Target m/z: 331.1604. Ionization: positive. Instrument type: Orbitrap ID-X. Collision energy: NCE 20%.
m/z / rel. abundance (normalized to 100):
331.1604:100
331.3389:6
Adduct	[M+Na]+
Formula	C14H23F3N2O2
